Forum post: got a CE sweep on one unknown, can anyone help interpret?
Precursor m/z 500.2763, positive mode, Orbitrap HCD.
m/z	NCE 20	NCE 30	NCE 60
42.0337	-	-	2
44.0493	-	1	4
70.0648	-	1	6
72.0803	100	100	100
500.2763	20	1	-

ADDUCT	[M+H]+
FRAGMENTS	72.0803 C4H10N+
FORMULA	C28H33N7O2
SMILES	C=CC(=O)Nc1cc(Nc2nccc(-c3cn(C)c4ccccc34)n2)c(OC)cc1N(C)CCN(C)C
NAME	osimertinib
